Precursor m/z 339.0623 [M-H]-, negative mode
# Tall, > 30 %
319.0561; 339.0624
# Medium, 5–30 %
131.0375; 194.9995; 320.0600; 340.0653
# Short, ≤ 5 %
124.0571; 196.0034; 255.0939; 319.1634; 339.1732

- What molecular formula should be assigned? C15H14F2N2O3S
- Which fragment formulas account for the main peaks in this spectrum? 319.0561 C15H12FN2O3S-; 131.0375 C8H5NO-
- Structure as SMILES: CC(=O)Nc1cc(S(=O)(=O)Nc2cc(C)ccc2F)ccc1F
- MS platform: Bruker timsTOF Pro 2
- Collision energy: 20 eV
- Collision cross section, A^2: 172.1
